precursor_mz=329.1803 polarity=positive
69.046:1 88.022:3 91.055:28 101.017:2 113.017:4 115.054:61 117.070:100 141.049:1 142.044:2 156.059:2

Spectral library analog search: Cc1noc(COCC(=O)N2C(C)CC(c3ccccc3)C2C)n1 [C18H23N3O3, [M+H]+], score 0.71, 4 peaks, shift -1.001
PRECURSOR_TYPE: [M+H]+
Q: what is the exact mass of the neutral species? 328.1722
Candidate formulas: C18H24N4S (+2.6 ppm), C17H29ClN2S (-3.0 ppm), C13H30FN2O2PS (-5.9 ppm); 36 CHNOPSFCl formulas within 10 ppm
So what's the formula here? C18H24N4S
Any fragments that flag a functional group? 91.055 = benzyl/tropylium
From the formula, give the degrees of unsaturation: 9
Compound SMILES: CCc1nsc(N2CCCN(C3CCc4ccccc43)CC2)n1
Which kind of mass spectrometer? Bruker timsTOF Pro 2
Energy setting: 60 eV
CCS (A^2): 175.1
